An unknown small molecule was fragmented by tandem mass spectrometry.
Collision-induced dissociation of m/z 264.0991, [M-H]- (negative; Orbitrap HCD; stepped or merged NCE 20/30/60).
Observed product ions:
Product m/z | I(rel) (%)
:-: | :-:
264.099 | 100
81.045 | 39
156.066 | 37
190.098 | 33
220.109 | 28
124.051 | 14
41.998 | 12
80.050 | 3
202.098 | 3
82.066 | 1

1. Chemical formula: C12H15N3O4
2. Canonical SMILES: C1N(C(=O)c2c[nH]c(C)n2)CC2COCC12C(=O)O
3. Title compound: rac-(3aR,6aR)-5-(2-methyl-1H-imidazole-4-carbonyl)-hexahydro-1H-furo[3,4-c]pyrrole-3a-carboxylic acid
